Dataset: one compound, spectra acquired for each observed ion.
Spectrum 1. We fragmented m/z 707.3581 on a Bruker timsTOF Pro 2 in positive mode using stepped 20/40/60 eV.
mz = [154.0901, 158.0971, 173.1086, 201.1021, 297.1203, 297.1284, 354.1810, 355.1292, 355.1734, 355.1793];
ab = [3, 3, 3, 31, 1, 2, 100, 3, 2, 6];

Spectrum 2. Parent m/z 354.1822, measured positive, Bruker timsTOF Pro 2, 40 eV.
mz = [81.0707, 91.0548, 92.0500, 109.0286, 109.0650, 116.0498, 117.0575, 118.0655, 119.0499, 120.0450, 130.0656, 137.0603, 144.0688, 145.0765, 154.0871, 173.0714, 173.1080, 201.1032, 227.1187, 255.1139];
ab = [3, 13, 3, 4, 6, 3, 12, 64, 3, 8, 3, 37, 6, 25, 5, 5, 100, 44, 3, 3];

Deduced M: 353.1754 from 707.3581 as [2M+H]+; 353.1749 from 354.1822 as [M+H]+.
1. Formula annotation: C20H23N3O3
2. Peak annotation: from the [2M+H]+ precursor, 354.1810 C20H24N3O3+, 201.1021 C12H13N2O+, 173.1086 C11H13N2+
3. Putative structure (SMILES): CC(C)c1ccoc1C(=O)NC1CC(=O)N(C2CC2)C1c1cccnc1
4. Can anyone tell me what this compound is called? N-[(2S,3R)-1-cyclopropyl-5-oxo-2-(pyridin-3-yl)pyrrolidin-3-yl]-3-(propan-2-yl)furan-2-carboxamide
